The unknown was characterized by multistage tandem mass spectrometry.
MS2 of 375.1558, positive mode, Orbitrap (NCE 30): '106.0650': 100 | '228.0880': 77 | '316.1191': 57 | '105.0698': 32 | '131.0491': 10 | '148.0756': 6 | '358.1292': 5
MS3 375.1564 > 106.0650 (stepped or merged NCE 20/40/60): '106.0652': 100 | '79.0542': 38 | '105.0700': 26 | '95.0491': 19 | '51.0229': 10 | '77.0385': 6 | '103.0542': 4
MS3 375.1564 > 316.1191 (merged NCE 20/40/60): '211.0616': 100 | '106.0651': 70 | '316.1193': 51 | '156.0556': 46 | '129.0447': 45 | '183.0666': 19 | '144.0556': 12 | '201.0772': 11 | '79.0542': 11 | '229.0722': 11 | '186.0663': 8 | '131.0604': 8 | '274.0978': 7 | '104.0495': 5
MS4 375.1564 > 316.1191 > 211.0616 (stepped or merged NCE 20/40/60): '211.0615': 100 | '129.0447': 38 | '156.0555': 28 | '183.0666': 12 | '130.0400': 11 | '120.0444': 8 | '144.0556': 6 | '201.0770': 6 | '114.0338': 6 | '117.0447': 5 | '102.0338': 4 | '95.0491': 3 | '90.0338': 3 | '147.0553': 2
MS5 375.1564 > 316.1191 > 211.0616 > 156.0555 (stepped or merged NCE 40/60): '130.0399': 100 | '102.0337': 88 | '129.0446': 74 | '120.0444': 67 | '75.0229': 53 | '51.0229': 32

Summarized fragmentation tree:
C20H19N6O2+ -(C13H11N5O2)-> C7H8N+
C20H19N6O2+ -(C2H5NO)-> C18H14N5O+ -(C7H7N)-> C11H7N4O+ -(C2HNO)-> C9H6N3+
{"adduct": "[M+H]+", "formula": "C20H18N6O2", "smiles": "NC(=O)CC(Nc1nc2c(cnn2-c2ccccc2)c(=O)[nH]1)c1ccccc1"}
